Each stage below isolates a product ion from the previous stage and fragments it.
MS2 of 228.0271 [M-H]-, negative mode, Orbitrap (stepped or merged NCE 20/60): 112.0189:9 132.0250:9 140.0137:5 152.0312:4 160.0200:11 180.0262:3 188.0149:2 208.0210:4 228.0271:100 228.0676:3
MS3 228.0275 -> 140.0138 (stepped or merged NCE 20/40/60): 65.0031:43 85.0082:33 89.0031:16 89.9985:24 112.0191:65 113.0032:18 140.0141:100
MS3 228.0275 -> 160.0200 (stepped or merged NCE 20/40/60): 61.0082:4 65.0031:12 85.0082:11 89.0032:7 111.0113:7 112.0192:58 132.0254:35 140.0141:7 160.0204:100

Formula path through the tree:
C10H5F3NO2- -(CH3F3O)-> C9H2NO-
C10H5F3NO2- -(CH2F2O)-> C9H3FNO-
Which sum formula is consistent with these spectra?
C10H6F3NO2
So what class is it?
Coumarins and derivatives
Give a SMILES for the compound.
Nc1ccc2c(C(F)(F)F)cc(=O)oc2c1
